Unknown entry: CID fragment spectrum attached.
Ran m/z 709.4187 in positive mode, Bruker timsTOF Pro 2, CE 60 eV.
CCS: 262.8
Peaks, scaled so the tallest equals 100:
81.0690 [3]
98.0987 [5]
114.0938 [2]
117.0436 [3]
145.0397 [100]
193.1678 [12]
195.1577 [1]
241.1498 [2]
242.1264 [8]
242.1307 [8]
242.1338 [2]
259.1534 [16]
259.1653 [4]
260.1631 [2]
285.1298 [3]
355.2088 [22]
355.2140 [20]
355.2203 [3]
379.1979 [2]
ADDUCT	[2M+H]+
FORMULA	C20H26N4O2
GROUPS	amide, pyridine
SMILES	CC1(CC(=O)NC2CCCCC2NC(=O)c2cnc3cc[nH]c3c2)CC1
